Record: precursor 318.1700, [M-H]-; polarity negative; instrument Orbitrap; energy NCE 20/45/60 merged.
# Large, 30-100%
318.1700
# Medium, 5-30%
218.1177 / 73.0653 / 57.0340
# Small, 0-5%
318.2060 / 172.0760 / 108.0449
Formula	C18H25NO4
Smiles	CC(C)(C)OC(=O)N1CCC(Cc2ccccc2)(C(=O)O)CC1
